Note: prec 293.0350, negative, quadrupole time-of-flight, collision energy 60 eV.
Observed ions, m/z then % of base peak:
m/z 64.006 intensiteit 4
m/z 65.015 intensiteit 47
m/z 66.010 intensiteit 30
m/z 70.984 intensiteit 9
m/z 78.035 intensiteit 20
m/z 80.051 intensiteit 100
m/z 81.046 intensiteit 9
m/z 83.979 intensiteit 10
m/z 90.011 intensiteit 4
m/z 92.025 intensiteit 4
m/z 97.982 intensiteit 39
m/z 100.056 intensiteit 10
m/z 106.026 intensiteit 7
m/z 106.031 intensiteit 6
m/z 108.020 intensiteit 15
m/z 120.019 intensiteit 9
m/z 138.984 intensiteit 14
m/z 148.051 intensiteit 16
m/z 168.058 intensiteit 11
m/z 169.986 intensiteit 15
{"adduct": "[M-H]-", "formula": "C9H12F2N4OS2", "rdbe": "5", "smiles": "n1sc(NC(=O)N(CC(F)F)C2CC2)nc1SC"}
